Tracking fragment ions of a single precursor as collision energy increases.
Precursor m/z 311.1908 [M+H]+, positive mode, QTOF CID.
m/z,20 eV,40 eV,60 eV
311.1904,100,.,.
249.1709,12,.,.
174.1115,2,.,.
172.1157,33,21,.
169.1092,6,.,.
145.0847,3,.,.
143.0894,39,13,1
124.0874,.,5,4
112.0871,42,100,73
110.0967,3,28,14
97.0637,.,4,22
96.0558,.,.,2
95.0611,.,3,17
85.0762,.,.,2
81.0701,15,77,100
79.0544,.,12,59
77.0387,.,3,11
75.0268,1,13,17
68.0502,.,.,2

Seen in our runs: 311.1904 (C15H27N4OS+) tops the low-energy scan, 81.0701 (C6H9+) tops the high-energy scan.
Candidate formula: C15H26N4OS
Inferred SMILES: CCSC1CCCCC1NCC(=O)Nc1cc(C)nn1C
